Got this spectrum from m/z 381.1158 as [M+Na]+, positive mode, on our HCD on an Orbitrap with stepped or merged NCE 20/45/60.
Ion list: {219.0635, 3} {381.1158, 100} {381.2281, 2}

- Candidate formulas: C16H22O9 (+0.6 ppm), C7H19ClF4N8O2 (+2.8 ppm), C13H19F5N4S (+4.2 ppm), C20H20ClFN2O (+4.9 ppm); 45 CHNOPSFCl formulas within 5 ppm
- Give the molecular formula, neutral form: C16H22O9
- Calculated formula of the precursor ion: C16H22NaO9+
- SMILES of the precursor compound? COc1c(CCC(=O)O)cccc1OC1OC(CO)C(O)C(O)C1O
